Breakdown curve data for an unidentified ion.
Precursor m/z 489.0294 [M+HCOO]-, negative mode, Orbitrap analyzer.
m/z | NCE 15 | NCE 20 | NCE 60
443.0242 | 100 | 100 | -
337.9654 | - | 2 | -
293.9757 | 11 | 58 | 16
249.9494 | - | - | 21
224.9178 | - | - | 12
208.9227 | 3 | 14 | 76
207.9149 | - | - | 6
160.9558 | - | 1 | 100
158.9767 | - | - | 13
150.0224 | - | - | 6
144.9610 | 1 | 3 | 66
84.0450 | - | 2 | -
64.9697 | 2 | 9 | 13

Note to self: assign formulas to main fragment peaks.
443.0242 C18H17Cl2N2O5S-; 293.9757 C10H10Cl2NO3S-; 249.9494 C8H6Cl2NO2S-; 208.9227 C6H3Cl2O2S-; 144.9610 C6H3Cl2-; 64.9697 HO2S-
Provide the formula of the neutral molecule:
C18H18Cl2N2O5S
Structure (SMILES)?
COc1ccc(NC(=O)c2cc(S(=O)(=O)N3CCOCC3)c(Cl)cc2Cl)cc1
